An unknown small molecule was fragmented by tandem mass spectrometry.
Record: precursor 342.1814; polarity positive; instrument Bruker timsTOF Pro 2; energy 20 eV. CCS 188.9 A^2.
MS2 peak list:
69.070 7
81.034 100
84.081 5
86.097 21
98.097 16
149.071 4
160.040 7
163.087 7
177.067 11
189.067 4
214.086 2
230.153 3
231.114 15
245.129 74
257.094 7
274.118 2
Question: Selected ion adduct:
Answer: [M+H]+
Question: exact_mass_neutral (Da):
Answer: 341.1739
Question: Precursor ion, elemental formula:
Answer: C19H24N3O3+
Question: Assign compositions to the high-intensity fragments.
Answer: 245.129 C14H17N2O2+; 231.114 C13H15N2O2+; 177.067 C9H9N2O2+; 163.087 C9H11N2O+; 160.040 C9H6NO2+; 86.097 C5H12N+; 81.034 C5H5O+; 69.070 C5H9+
Question: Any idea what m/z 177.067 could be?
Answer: C9H9N2O2+
Question: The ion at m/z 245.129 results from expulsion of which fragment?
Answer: C5H7NO
Question: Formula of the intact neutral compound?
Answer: C19H23N3O3
Question: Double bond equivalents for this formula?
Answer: 10
Question: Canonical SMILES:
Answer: N(C(=O)NCc1cccc(C(=O)NCc2ccco2)c1)C1CC(C)C1
Question: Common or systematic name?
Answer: N-[(furan-2-yl)methyl]-3-({[(3-methylcyclobutyl)carbamoyl]amino}methyl)benzamide
